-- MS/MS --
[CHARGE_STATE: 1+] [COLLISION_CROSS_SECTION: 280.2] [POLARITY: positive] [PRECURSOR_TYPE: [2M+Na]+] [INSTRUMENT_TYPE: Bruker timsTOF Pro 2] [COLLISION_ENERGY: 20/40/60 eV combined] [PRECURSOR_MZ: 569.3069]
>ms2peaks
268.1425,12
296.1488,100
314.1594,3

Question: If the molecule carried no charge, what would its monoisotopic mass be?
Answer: 273.1590
Question: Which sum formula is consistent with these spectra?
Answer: C14H19N5O
Question: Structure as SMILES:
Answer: CC1(C)CCC(NC(=O)c2ccc3nnnn3c2)CC1
